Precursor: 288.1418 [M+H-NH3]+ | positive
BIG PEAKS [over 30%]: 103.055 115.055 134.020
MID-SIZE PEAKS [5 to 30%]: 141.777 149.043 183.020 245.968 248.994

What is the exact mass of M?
304.1609
Best-fit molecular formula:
C17H24N2OS
Substructures:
amide, primary amine, thioether, benzene ring, piperidine
Please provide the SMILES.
NCCC1CCCCN1C(=O)C1CCSc2ccccc21
MS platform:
Bruker timsTOF Pro 2
Which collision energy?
60 eV
Collision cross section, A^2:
161.6
